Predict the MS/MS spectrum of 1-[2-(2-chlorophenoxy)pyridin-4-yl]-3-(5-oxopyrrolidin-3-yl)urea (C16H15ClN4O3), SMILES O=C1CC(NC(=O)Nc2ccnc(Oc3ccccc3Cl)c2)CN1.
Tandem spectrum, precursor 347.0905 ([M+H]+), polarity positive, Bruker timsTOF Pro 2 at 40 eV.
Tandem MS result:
**INTENSE, >30%** 221.048 [C11H10ClN2O+]	247.027 [C12H8ClN2O2+]
**MODERATE, 5-30%** 93.046 [C5H5N2+]	185.072	211.051 [C12H7N2O2+]	222.047
**FAINT, <5%** 119.025 [C6H3N2O+]
Ion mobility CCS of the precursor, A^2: 184.7
